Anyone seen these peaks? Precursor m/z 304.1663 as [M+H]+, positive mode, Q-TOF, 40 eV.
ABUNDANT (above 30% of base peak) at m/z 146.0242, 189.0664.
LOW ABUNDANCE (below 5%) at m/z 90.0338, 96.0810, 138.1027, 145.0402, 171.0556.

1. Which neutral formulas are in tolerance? C9H21N9OS (+0.2 ppm), C16H21N3O3 (+2.4 ppm), C13H25ClF3NO (+4.4 ppm), C11H22ClN7O (+5.2 ppm), C16H24ClF2N (+8.2 ppm); 20 CHNOPSFCl formulas within 10 ppm
2. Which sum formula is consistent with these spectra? C16H21N3O3
3. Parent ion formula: C16H22N3O3+
4. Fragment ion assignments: 189.0664 C10H9N2O2+, 145.0402 C8H5N2O+, 96.0810 C6H10N+
5. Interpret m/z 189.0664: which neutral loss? C6H13NO
6. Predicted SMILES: O=c1c2ccccc2nc(NCC2CCCCO2)n1CCO
